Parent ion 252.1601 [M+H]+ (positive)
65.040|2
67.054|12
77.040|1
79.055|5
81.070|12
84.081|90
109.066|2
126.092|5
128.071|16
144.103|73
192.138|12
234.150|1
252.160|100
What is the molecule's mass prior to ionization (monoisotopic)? 251.1521
Candidate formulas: C7H21N7OS (0.0 ppm), C14H21NO3 (+2.7 ppm), C12H18FN5 (-7.2 ppm); 8 CHNOPSFCl formulas within 10 ppm
What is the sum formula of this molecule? C14H21NO3
MS2 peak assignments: 192.138 C12H18NO+, 144.103 C7H14NO2+, 128.071 C6H10NO2+, 84.081 C5H10N+, 81.070 C6H9+
Q: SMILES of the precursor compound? O=C(O)CC1CCCCN1C(=O)CC1C=CCC1
MS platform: Bruker timsTOF Pro 2
Collision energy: 20/40/60 eV combined
Collision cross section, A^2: 154.4
